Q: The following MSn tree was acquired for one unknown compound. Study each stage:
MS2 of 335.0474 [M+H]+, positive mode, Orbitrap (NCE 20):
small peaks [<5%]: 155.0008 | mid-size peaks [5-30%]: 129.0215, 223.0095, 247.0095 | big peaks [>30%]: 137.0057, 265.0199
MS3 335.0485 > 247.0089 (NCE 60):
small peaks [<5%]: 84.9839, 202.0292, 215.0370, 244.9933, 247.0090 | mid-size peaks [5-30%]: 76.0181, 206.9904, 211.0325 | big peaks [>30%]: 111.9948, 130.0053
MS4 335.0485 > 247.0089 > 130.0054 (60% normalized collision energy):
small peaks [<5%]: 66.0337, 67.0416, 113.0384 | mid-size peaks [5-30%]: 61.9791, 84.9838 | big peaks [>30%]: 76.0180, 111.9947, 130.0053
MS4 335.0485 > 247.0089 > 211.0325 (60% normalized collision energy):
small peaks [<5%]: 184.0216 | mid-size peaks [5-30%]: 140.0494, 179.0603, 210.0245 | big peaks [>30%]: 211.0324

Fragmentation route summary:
C13H12ClN6OS+ -(CH4N4O)-> C12H8ClN2S+ -(ClH)-> C12H7N2S+
1. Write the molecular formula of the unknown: C13H11ClN6OS
2. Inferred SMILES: O=C(CC(c1ccsc1)n1cnnn1)Nc1ccc(Cl)cn1
